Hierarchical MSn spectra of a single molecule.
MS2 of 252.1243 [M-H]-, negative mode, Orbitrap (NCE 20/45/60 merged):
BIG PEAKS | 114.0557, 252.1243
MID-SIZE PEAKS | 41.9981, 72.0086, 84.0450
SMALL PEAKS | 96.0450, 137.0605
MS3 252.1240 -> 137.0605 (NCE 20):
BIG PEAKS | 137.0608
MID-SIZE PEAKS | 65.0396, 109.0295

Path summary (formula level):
C13H18NO4- -(C5H9NO2)-> C8H9O2-
1. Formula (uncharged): C13H19NO4
2. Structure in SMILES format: O=C(NC1C2CCC(C2)C1C(=O)O)C1CCCO1
